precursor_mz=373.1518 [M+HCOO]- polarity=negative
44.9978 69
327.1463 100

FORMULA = C17H20N4O3
PRECURSOR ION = C18H21N4O5-
FRAGMENTS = 327.1463 C17H19N4O3-
GROUPS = amide, benzene ring
SMILES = CC(C)Oc1ccc(C(=O)NCCNC(=O)c2cnccn2)cc1
INSTRUMENT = Orbitrap ID-X
COLLISION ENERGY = 20% (normalized)
